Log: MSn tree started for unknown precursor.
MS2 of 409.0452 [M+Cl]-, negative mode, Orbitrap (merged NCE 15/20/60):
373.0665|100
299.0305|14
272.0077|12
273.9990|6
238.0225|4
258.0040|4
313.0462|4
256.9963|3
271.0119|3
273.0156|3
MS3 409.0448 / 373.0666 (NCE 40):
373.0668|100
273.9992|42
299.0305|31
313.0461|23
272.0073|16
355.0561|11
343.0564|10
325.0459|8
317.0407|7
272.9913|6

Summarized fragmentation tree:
C15H14Cl2F3N4O2-, minus ClH gives C15H13ClF3N4O2-
Q: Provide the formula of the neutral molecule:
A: C15H14ClF3N4O2
Q: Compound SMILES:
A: Cc1[nH]c2c(N3CCOC(CO)C3)c(C#N)c(C(F)(F)F)nc2c1Cl
